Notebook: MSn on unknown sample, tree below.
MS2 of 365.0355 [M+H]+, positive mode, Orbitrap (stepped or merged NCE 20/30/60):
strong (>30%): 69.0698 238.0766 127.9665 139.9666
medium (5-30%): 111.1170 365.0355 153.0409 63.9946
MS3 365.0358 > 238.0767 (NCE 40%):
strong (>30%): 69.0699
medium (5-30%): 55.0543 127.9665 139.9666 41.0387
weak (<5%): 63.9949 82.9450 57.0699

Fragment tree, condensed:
C12H21Cl4N2O2+ -(C2H3Cl2NO)-> C10H18Cl2NO+
{"formula": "C12H20Cl4N2O2", "smiles": "O=C(NCCCCCCCCNC(=O)C(Cl)Cl)C(Cl)Cl"}
